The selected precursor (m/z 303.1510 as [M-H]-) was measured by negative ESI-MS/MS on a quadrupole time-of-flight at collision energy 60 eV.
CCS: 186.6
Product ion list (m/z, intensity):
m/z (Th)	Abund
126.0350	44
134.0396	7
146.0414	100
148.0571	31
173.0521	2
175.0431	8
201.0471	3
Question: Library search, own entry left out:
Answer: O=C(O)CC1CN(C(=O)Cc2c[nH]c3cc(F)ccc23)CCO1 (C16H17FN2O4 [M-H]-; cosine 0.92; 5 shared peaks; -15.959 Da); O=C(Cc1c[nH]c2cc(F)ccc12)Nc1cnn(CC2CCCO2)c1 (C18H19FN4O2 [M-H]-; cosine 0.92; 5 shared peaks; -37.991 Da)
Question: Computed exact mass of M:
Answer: 304.1587
Question: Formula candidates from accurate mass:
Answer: C17H21FN2O2 (-1.4 ppm), C12H24F4N2S (-4.5 ppm), C14H22F2N2O3 (-5.2 ppm), C15H20F4N2 (+6.6 ppm), C9H22F2N4O5 (+8.1 ppm); 25 CHNOPSFCl formulas within 10 ppm
Question: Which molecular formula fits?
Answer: C17H21FN2O2
Question: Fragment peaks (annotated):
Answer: 148.0571 C9H7FN-; 146.0414 C9H5FN-; 134.0396 C8H5FN-; 126.0350 C9H4N-
Question: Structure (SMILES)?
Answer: CC(C)OC1CC(NC(=O)Cc2c[nH]c3cc(F)ccc23)C1
